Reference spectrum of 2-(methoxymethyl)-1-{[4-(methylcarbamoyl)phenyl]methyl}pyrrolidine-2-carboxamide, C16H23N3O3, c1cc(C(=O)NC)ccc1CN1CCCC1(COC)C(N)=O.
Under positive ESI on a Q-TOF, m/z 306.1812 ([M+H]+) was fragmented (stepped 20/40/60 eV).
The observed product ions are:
major [over 30%]: m/z 261.1612 [C15H21N2O2+] / 120.0815 [C8H10N+] / 148.0766 [C9H10NO+]
moderate [5 to 30%]: m/z 306.1822 [C16H24N3O3+] / 274.1562 [C15H20N3O2+]
minor [up to 5%]: m/z 90.0467 [C7H6+] / 118.0421 / 91.0545 [C7H7+] / 107.0501 [C7H7O+]
